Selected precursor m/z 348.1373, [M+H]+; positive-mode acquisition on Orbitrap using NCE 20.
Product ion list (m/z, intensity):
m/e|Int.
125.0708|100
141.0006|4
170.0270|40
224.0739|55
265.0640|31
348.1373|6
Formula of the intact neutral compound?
C17H21N3O3S
Structure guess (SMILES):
Cc1cc(OC2CCN(S(=O)(=O)c3ccccc3)CC2)nc(C)n1
